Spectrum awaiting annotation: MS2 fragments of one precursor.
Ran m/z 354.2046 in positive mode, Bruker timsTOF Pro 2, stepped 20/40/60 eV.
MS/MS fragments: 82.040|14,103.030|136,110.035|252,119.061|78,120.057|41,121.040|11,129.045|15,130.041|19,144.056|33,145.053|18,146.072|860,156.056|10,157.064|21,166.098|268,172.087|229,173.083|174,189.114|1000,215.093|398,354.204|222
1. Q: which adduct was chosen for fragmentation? [M+H]+
2. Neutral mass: 353.1964
3. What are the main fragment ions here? 215.093 C11H11N4O+; 189.114 C10H13N4+; 146.072 C8H8N3+
4. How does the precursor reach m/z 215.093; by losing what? C7H13N3
5. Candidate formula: C18H23N7O
6. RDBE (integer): 11
7. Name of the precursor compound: 4-(5-cyanopyridin-2-yl)-N-[1-(2-methylpropyl)-1H-pyrazol-4-yl]piperazine-1-carboxamide
8. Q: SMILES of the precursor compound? c1nn(CC(C)C)cc1NC(=O)N1CCN(c2ccc(C#N)cn2)CC1
